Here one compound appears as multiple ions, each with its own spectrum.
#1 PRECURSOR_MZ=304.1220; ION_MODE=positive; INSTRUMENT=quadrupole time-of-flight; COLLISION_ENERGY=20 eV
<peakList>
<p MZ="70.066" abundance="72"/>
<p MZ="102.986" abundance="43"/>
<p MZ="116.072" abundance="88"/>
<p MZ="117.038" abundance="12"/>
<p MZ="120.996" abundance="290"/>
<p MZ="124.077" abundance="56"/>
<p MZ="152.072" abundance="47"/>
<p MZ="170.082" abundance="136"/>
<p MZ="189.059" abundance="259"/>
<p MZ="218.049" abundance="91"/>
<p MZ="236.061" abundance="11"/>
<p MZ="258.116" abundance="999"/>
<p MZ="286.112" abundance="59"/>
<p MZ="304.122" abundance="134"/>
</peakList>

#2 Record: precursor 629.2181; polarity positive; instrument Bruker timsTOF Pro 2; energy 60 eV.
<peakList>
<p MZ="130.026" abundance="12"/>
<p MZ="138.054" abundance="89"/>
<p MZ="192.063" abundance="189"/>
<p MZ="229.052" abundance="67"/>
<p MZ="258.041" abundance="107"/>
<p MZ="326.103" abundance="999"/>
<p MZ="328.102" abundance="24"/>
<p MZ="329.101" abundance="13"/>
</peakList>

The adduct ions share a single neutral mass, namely 303.1147 from 304.1220 as [M+H]+, 303.1144 from 629.2181 as [2M+Na]+.
What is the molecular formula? C13H21NO5S. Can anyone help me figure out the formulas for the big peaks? from the [2M+Na]+ precursor, 326.103 C13H21NNaO5S+; 258.041 C8H13NNaO5S+; 192.063 C8H11NNaO3+; 138.054 C7H8NO2+. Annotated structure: O=C(O)C1CCCN1C(=O)CCS(=O)(=O)C1CCCC1. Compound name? (2R)-1-[3-(cyclopentanesulfonyl)propanoyl]pyrrolidine-2-carboxylic acid.
